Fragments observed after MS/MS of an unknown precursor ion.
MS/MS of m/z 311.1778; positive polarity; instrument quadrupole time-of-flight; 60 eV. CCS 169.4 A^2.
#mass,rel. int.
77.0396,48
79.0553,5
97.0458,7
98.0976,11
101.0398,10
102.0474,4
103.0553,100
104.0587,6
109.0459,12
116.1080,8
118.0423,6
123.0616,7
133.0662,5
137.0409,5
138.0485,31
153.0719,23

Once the [M+H]+ adduct is accounted for, M = 311.1778 - 1.0073 = 310.1705 Da.
For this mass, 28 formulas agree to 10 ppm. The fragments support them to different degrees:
C14H20F2N6 -4.0 ppm, 71%
C16H23FN2O3 +4.0 ppm, 100%
C19H22N2O2 +7.7 ppm, 78%
C21H23FO -8.9 ppm, 92%
The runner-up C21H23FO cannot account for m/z 98.0976, which C16H23FN2O3 explains as C6H12N+.
Best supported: C16H23FN2O3, mass error +4.0 ppm, RDBE 6.
What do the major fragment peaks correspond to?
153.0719 C9H10FO+, loss of C7H14N2O2
138.0485 C8H7FO+, loss of C8H17N2O2
116.1080 C6H14NO+, loss of C10H10FNO2
109.0459 C7H6F+, loss of C9H18N2O3; fluorobenzyl
98.0976 C6H12N+, loss of C10H12FNO3
Annotation: COc1cccc(F)c1C(C)NC(=O)N1CCCC(CO)C1, C16H23FN2O3
